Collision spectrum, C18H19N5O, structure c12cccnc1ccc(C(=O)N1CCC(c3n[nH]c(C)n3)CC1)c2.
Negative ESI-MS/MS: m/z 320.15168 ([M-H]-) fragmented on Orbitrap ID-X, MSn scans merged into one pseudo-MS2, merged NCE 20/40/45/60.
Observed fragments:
136.08770 100; 320.15145 59; 121.06449 44; 148.08774 15; 41.99817 9; 106.04107 6; 171.05567 6; 134.07229 5; 120.05671 4; 66.00967 4
